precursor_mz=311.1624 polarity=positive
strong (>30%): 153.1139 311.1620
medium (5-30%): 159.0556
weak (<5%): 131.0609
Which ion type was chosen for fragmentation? [M+H]+. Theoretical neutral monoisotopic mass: 310.1542. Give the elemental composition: C16H18N6O. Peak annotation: 159.0556 C9H7N2O+, 153.1139 C7H13N4+. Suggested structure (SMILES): O=C(Cc1n[nH]c2ccccc12)N1CCCC(c2nnc[nH]2)C1. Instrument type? Bruker timsTOF Pro 2. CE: 20 eV. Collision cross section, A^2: 170.5.
